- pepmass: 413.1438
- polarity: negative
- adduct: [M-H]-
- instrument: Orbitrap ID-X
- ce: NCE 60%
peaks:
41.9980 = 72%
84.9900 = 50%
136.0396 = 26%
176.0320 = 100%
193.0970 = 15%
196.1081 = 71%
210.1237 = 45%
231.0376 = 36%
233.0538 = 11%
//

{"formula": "C18H21F3N4O4", "groups": "amide; imide; tertiary amine; urea; benzene ring; piperidine; trifluoromethyl", "smiles": "CCN1CCC2(CC1)NC(=O)N(CC(=O)Nc1ccc(OC(F)(F)F)cc1)C2=O"}
